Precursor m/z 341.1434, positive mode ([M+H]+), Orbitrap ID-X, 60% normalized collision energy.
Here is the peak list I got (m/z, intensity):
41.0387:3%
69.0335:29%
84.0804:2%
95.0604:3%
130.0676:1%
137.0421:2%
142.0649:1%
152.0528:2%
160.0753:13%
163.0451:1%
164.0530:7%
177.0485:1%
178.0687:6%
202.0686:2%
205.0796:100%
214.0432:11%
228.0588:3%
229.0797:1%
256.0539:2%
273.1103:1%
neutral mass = 340.1358
precursor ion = C18H21N4OS+
fragments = 205.0796 C11H13N2S+, 164.0530 C9H10NS+, 69.0335 C4H5O+, 41.0387 C3H5+
formula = C18H20N4OS
rdbe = 11
groups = amide; benzene ring; pyrazole; thiazole
smiles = Cc1cc(C)c2nc(N(CCn3cccn3)C(=O)C3CC3)sc2c1
